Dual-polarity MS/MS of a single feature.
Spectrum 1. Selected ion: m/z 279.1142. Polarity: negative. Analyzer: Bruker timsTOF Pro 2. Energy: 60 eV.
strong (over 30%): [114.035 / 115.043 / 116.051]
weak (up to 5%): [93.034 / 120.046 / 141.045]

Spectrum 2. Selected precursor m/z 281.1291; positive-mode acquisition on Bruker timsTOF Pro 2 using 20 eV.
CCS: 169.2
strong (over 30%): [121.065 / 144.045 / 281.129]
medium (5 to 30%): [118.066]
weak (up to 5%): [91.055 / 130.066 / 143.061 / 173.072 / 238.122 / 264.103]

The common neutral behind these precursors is 280.1215 from 279.1142 as [M-H]-, 280.1218 from 281.1291 as [M+H]+.
{"formula": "C17H16N2O2", "fragments": "from the [M-H]- precursor, 120.046 C7H6NO-, 116.051 C8H6N-, 115.043 C8H5N-, 114.035 C8H4N-", "smiles": "COc1cccc(CNC(=O)c2ccc3cc[nH]c3c2)c1", "name": "N-[(3-methoxyphenyl)methyl]-1H-indole-6-carboxamide"}
